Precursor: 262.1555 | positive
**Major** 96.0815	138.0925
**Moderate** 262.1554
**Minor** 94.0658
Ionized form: [M+H]+. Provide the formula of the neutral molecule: C14H19N3O2. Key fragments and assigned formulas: 138.0925 C8H12NO+, 96.0815 C6H10N+. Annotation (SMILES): CCc1cc(=O)n(Cc2ncc(C(C)(C)C)o2)cn1. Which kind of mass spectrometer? Bruker timsTOF Pro 2. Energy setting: 20 eV. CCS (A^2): 169.6.
